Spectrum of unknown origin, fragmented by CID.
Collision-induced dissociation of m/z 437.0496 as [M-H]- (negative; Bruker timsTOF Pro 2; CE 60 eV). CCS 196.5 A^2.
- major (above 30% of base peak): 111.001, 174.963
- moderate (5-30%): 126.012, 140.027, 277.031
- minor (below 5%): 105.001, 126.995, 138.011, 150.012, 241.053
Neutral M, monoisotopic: 438.0572. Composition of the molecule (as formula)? C20H20Cl2N2O3S. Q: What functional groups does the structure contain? amide; sulfone; aniline nitrogen; benzene ring; pyrrolidine; aryl chloride. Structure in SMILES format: O=C(NC1CCN(c2ccc(Cl)cc2)C1)C1(S(=O)(=O)c2ccc(Cl)cc2)CC1. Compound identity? 1-(4-chlorobenzenesulfonyl)-N-[1-(4-chlorophenyl)pyrrolidin-3-yl]cyclopropane-1-carboxamide.
